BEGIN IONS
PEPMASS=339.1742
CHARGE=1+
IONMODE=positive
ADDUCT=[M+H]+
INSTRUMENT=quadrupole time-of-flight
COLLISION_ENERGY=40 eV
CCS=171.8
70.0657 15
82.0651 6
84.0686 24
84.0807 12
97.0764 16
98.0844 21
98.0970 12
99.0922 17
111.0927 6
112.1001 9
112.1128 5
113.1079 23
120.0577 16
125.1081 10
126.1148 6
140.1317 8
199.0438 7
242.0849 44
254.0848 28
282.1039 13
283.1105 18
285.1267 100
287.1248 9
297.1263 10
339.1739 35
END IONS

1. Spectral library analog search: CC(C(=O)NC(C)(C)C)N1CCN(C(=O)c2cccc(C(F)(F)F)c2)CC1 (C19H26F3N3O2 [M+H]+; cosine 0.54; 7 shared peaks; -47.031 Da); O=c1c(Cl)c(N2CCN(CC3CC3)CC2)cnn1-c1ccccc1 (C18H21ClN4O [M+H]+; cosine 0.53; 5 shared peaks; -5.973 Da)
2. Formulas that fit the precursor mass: C15H20F2N6O (+0.8 ppm), C17H26N2O3S (+1.5 ppm), C14H24F6O2 (-3.3 ppm); 43 CHNOPSFCl formulas within 10 ppm
3. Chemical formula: C17H26N2O3S
4. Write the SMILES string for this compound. CS(=O)(=O)c1cccc(OCCN2CCN(C3CCC3)CC2)c1
